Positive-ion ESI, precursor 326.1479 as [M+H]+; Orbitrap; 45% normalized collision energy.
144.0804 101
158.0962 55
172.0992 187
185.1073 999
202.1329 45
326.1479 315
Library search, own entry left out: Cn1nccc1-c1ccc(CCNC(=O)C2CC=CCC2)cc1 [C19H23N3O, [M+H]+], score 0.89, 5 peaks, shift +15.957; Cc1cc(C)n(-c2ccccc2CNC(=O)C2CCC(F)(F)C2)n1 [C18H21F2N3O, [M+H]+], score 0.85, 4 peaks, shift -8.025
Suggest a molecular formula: C16H18F3N3O
Molecular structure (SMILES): N(CCc1ccc(-c2ccnn2C)cc1)C(=O)CCC(F)(F)F
